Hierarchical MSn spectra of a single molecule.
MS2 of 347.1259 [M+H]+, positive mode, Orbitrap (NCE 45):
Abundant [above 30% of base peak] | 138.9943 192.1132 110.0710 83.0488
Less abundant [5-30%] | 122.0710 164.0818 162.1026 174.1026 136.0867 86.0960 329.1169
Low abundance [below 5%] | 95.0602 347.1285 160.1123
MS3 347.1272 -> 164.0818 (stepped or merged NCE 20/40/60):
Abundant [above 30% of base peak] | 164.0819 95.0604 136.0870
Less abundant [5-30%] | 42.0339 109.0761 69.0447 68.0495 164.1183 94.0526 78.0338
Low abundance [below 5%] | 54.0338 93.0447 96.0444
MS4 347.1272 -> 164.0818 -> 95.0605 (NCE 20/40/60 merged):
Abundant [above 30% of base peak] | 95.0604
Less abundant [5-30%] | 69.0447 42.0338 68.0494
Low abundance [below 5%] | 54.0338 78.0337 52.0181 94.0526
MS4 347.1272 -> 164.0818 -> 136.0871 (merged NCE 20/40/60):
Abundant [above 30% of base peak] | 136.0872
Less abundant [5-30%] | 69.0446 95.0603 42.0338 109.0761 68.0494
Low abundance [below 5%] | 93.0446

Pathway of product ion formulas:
C17H20ClN4O2+ -(C9H10ClNO)-> C8H10N3O+ -(C3H3NO)-> C5H7N2+
C17H20ClN4O2+ -(C9H10ClNO)-> C8H10N3O+ -(CO)-> C7H10N3+
Formula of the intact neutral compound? C17H19ClN4O2. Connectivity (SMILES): Cc1nccc(NC2COCCC2NC(=O)c2ccc(Cl)cc2)n1.
